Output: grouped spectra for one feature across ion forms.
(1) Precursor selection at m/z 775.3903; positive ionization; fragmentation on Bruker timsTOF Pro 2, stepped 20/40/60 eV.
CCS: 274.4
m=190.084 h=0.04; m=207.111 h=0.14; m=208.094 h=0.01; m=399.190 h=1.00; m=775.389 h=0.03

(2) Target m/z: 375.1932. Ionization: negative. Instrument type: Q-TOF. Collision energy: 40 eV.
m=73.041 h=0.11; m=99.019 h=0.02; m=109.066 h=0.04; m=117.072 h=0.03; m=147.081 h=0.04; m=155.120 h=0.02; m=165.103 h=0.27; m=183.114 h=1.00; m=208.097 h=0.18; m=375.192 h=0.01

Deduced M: 376.2005 from 775.3903 as [2M+Na]+; 376.2005 from 375.1932 as [M-H]-.
Q: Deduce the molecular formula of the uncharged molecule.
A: C20H28N2O5
Q: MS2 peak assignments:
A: from the [2M+Na]+ precursor, 399.190 C20H28N2NaO5+; 207.111 C9H16N2NaO2+; 190.084 C9H13NNaO2+
Q: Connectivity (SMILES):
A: COc1cccc(C(C)(CC(=O)O)NC(=O)CN2CCCCCCC2=O)c1
Q: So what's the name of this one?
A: 3-(3-methoxyphenyl)-3-[2-(2-oxoazocan-1-yl)acetamido]butanoic acid
